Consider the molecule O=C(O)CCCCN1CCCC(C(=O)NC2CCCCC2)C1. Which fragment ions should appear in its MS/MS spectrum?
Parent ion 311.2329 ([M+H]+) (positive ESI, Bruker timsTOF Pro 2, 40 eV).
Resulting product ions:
LARGE (above 30% of base peak): [184.134, 212.129]
MEDIUM (5-30%): [83.049, 84.081, 101.060, 112.076, 124.113, 142.087, 144.102, 149.108, 152.107, 193.134, 194.118, 211.144, 311.233]
SMALL (below 5%): [83.085, 111.092, 165.138, 168.102, 293.222]
